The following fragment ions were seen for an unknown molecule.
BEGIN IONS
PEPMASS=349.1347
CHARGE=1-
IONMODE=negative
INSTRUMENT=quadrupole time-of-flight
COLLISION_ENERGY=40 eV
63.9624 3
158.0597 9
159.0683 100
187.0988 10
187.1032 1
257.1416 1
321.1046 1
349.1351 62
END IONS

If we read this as [M-H]-, the neutral should be 349.1347 + 1.0073 = 350.1420 Da.
Elemental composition C16H22N4O3S (+2.0 ppm, RDBE 8), picked from 72 formulas within 10 ppm.
Fragment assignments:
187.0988 C10H11N4-, loss of C6H10O3S
159.0683 C8H7N4-, loss of C8H14O3S
63.9624 O2S-, loss of C16H21N4O
Our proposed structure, CCn1cnnc1-c1ccccc1NS(=O)(=O)CC1CCCCO1, matches the formula C16H22N4O3S.
